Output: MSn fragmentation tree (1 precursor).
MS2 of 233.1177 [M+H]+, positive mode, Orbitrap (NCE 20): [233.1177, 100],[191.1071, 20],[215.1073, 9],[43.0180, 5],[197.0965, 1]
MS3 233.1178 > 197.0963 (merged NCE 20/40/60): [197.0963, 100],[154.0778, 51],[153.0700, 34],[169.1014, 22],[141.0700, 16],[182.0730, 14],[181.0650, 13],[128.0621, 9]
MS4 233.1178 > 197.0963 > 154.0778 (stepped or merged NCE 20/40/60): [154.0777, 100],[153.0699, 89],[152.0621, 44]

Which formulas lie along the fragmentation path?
C14H17O3+ -(H4O2)-> C14H13O+ -(C2H3O)-> C12H10+
State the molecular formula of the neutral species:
C14H16O3
Predicted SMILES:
COc1cc2c(cc1C(C)=O)C=CC(C)(C)O2
Compound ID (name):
Encecalin
Usual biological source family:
Asteraceae
